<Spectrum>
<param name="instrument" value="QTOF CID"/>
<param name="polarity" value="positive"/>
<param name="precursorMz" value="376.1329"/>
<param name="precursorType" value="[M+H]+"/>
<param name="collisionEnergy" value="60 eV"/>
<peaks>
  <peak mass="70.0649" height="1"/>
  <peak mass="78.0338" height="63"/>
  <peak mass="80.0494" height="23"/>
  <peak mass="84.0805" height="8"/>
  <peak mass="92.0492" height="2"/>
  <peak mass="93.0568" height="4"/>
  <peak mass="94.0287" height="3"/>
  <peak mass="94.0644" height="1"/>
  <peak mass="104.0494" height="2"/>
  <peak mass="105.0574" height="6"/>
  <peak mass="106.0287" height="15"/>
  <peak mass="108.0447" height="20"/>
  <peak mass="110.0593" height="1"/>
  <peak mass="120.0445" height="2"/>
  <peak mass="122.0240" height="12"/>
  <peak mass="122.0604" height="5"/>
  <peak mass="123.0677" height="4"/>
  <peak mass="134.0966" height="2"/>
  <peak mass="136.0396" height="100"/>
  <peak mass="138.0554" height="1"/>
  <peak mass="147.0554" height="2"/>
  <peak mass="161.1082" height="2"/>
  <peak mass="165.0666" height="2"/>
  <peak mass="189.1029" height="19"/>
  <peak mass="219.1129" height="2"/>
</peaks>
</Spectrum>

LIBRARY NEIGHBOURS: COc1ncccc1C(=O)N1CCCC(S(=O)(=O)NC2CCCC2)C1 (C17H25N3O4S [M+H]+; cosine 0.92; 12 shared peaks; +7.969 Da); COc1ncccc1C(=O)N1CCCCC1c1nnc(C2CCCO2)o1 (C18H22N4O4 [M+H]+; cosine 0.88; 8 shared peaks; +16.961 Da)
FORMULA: C18H21N3O4S
FRAGMENTS: 189.1029 C11H13N2O+, 136.0396 C7H6NO2+, 108.0447 C6H6NO+, 80.0494 C5H6N+, 78.0338 C5H4N+
NAME: 1-(2-methoxypyridine-3-carbonyl)-N-phenylpiperidine-3-sulfonamide
SMILES: N(c1ccccc1)S(=O)(=O)C1CCCN(C(=O)c2cccnc2OC)C1
